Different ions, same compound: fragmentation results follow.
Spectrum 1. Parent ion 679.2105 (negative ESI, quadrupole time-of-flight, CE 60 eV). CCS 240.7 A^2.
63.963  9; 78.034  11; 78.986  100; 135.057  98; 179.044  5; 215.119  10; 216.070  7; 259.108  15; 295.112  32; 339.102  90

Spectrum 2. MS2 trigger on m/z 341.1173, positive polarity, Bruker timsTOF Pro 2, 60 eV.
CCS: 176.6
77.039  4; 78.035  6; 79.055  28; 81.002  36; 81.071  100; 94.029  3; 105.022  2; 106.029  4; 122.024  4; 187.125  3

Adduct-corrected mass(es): 340.1089 from 679.2105 as [2M-H]-; 340.1100 from 341.1173 as [M+H]+.
Give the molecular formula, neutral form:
C15H20N2O5S
What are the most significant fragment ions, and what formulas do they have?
from the [M+H]+ precursor, 106.029 C6H4NO+; 81.071 C6H9+; 81.002 CH5O2S+; 79.055 C6H7+; 78.035 C5H4N+
Report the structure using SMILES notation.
CN(C(=O)c1ccc(C(=O)O)nc1)C1CCCCC1S(C)(=O)=O
